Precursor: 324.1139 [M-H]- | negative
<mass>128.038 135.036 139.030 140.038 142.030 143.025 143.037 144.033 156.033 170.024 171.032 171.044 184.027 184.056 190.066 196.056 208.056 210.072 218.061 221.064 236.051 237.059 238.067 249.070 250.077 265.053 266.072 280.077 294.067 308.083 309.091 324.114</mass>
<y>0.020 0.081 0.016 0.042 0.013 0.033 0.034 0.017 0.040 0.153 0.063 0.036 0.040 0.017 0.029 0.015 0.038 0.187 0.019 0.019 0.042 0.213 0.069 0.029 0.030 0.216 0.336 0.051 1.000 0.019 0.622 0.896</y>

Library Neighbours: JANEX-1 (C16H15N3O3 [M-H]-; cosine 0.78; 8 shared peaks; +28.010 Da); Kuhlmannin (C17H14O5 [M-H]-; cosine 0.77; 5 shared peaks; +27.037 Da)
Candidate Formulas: C14H25Cl2NO3 (+0.1 ppm), C10H17F2N5O5 (+4.3 ppm), C18H16FN3O2 (-4.5 ppm); 23 CHNOPSFCl formulas within 5 ppm
Formula: C18H16FN3O2
Groups: methoxy; aniline nitrogen; benzene ring; pyrazole; aryl fluoride
Smiles: c1ccc(F)cc1Nc1n[nH]c2c1Cc1cc(OC)c(OC)cc1-2
Instrument: Orbitrap ID-X, MSn scans merged into one pseudo-MS2
Collision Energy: stepped or merged NCE 20/30/40/60
